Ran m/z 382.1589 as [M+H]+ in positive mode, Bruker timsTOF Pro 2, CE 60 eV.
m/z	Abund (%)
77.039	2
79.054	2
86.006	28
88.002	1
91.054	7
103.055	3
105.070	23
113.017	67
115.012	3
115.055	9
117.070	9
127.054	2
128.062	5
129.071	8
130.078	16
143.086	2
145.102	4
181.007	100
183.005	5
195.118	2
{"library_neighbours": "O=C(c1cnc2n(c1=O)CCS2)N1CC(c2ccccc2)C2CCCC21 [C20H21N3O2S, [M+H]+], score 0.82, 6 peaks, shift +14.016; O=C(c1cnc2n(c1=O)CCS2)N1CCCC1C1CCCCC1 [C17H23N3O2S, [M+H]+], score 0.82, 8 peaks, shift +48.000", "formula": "C21H23N3O2S", "fragments": "181.007 C7H5N2O2S+, 130.078 C10H10+, 129.071 C10H9+, 117.070 C9H9+, 115.055 C9H7+, 113.017 C4H5N2S+, 105.070 C8H9+, 91.054 C7H7+", "smiles": "Cc1ccccc1C1CC(N(C(=O)c2cnc3n(c2=O)CCS3)C2CC2)C1", "name": "N-cyclopropyl-N-[3-(2-methylphenyl)cyclobutyl]-5-oxo-2H,3H,5H-[1,3]thiazolo[3,2-a]pyrimidine-6-carboxamide"}
